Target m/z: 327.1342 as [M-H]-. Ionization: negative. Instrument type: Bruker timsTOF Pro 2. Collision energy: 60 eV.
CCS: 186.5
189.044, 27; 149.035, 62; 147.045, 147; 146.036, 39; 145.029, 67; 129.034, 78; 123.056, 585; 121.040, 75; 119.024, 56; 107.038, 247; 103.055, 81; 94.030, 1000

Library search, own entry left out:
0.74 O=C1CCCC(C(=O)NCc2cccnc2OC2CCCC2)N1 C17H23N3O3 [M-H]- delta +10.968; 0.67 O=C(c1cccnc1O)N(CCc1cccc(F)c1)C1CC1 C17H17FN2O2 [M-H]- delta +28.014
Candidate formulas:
C18H20N2O4 (-2.5 ppm), C9H19F3N8S (+2.8 ppm), C12H26Cl2N4O2 (-5.5 ppm), C11H17F5N6 (-6.1 ppm), C21H19F3 (-7.3 ppm); 50 CHNOPSFCl formulas within 10 ppm
Candidate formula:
C18H20N2O4
Can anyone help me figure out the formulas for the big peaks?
123.056 C6H7N2O-, 107.038 C6H5NO-, 94.030 C5H4NO-
Loss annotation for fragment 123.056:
C12H12O3
Candidate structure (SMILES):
c1cc(OC)c(C2CC2C(=O)NCc2cc(=O)cc[nH]2)cc1OC
Compound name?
2-(2,5-dimethoxyphenyl)-N-[(4-oxo-1,4-dihydropyridin-2-yl)methyl]cyclopropane-1-carboxamide
